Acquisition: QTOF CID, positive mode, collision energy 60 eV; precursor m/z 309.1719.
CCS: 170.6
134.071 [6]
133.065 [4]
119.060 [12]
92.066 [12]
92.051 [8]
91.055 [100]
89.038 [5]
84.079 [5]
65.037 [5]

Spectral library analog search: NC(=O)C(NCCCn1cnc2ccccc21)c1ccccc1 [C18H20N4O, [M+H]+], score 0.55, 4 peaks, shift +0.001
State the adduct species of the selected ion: [M+H]+
Elemental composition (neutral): C18H20N4O
Substructures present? secondary amine; benzene ring; pyridine
Give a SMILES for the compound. CCC(NCc1nc(-c2cc(C)ccn2)no1)c1ccccc1
Chemical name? {[3-(4-methylpyridin-2-yl)-1,2,4-oxadiazol-5-yl]methyl}[(1R)-1-phenylpropyl]amine
